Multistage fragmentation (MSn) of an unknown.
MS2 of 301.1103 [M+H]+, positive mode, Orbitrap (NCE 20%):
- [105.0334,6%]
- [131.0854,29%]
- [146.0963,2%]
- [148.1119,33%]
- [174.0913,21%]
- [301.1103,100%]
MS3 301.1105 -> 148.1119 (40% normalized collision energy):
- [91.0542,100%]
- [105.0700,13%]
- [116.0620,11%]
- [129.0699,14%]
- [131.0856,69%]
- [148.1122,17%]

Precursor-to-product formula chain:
C17H18ClN2O+ -(C7H4ClNO)-> C10H14N+
State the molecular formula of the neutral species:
C17H17ClN2O
Proposed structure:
O=C(Nc1ccc(Cl)cc1)N1CCC(c2ccccc2)C1
